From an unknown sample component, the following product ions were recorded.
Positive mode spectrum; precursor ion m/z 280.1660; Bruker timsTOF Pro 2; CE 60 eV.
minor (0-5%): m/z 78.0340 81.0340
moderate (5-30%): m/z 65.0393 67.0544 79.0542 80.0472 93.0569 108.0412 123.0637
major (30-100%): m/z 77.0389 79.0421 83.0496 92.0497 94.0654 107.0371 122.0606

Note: [M+H]+ assumed; M = 280.1660 - 1.0073 = 279.1587 Da.
At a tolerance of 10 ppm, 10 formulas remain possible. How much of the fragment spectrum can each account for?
C14H21N3O3 +1.5 ppm, 100%
C12H23F2N3S +2.3 ppm, 45%
C8H22N7O2P +5.2 ppm, 57%
C12H18FN7 -7.3 ppm, 96%
Fragment-based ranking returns C14H21N3O3; error = +1.5 ppm, RDBE = 6.
Fragment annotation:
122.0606 C7H8NO+, loss of C7H14N2O2
107.0371 C6H5NO+, loss of C8H17N2O2
94.0654 C6H8N+, loss of C8H14N2O3
79.0421 C5H5N+, loss of C9H17N2O3
77.0389 C6H5+, loss of C8H17N3O3
Fragment-to-structure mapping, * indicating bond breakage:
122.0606 *Cc1cccc(OC)n1
107.0371 *c1cccc(OC)n1
94.0654 *Cc1cccc(*)n1
79.0421 *c1cccc(*)n1
Assigned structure C1COCC1CN(C)C(=O)NCc1cccc(OC)n1; molecular formula C14H21N3O3.
